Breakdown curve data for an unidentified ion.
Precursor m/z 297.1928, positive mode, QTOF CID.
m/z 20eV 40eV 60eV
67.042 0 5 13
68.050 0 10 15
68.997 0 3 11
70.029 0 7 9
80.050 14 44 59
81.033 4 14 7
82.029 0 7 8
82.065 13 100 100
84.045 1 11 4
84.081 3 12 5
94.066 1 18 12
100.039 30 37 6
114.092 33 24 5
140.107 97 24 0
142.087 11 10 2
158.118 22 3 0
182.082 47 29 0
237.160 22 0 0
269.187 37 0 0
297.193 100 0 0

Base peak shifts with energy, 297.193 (C14H25N4O3+) first, then 82.065 (C5H8N+) at the top of the ramp.
Ion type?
[M+H]+
Molecular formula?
C14H24N4O3
Structural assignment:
N1(C(=O)c2cn(CCC(C)C)nn2)CC(OC)CC1CO
